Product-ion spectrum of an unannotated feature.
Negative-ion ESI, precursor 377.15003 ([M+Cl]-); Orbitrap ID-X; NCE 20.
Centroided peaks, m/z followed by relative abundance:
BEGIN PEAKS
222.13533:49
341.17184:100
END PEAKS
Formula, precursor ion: C17H22ClN6O2-
Peak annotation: 341.17184 C17H21N6O2-; 222.13533 C10H16N5O-
Looking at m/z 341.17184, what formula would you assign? C17H21N6O2-
Give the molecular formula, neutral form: C17H22N6O2
Deduced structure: CN(C)c1nc(N2CCOCC2)ncc1NC(=O)Nc1ccccc1
